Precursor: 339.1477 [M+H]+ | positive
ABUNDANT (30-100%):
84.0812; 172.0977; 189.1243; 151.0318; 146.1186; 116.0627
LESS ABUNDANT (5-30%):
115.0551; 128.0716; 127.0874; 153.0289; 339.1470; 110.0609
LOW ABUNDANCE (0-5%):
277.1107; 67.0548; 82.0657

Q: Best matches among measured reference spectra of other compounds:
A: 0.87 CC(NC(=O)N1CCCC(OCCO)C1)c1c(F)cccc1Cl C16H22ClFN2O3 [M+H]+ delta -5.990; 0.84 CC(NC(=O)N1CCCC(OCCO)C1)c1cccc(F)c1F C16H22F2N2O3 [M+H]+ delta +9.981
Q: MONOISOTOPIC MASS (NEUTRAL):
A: 338.1397
Q: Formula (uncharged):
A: C17H23ClN2O3
Q: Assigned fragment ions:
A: 189.1243 C8H17N2O3+; 172.0977 C8H14NO3+; 151.0318 C9H8Cl+; 146.1186 C7H16NO2+; 128.0716 C6H10NO2+; 116.0627 C9H8+; 115.0551 C9H7+; 84.0812 C5H10N+
Q: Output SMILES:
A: O=C(NC1CCc2c(Cl)cccc21)N1CCCC(OCCO)C1
Q: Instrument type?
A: Bruker timsTOF Pro 2
Q: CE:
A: 20/40/60 eV combined
Q: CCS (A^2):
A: 179.4
